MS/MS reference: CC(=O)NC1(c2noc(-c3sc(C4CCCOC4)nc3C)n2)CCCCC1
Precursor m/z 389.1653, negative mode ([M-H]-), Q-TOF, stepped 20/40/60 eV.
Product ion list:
mz,intensity
191.017,999
249.056,743
190.008,401
389.162,144
305.143,96
